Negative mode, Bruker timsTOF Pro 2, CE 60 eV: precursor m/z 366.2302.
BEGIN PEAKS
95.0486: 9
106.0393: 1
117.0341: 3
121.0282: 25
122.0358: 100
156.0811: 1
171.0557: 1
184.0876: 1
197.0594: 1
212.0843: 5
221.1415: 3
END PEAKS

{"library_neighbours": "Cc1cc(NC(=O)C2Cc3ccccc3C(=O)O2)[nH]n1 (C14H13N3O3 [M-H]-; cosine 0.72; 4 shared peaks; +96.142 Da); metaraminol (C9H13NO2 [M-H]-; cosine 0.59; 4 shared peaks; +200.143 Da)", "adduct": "[M-H]-", "formula": "C21H29N5O", "rdbe": "10", "smiles": "Cc1cc(NC(=O)N2CCN(C3CCCC3)CC2)n(Cc2ccccc2)n1", "name": "N-(1-benzyl-3-methyl-1H-pyrazol-5-yl)-4-cyclopentylpiperazine-1-carboxamide"}
